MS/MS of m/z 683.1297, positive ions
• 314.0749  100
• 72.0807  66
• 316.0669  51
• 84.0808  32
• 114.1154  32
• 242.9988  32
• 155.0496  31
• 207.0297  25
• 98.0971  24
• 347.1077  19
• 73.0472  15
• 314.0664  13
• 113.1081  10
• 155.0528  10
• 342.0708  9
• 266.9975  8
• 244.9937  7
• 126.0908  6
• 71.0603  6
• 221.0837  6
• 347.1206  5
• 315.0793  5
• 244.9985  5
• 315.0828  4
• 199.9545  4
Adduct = [2M+H]+
Neutral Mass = 341.0601
Formula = C14H16ClN3O3S
Fragments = 242.9988 C9H8ClN2O2S+; 126.0908 C7H12NO+; 114.1154 C6H14N2+; 113.1081 C6H13N2+; 98.0971 C6H12N+; 84.0808 C5H10N+; 72.0807 C4H10N+; 71.0603 C3H7N2+
Smiles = CCCC1C(=O)NCCN1S(=O)(=O)c1ccc(Cl)cc1C#N
Instrument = Bruker timsTOF Pro 2
Collision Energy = 60 eV
Ccs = 242.3
